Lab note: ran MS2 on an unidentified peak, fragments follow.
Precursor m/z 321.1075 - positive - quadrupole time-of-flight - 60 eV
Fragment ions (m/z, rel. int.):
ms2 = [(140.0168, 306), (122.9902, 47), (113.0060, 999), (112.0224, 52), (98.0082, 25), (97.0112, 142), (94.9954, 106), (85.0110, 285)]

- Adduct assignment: [M+H]+
- Proposed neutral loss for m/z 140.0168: C10H12FNO
- Suggest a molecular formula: C16H17FN2O2S
- Count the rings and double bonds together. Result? 9
- Report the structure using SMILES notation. NC(=O)c1csc(CN2CCC(Oc3ccc(F)cc3)C2)c1
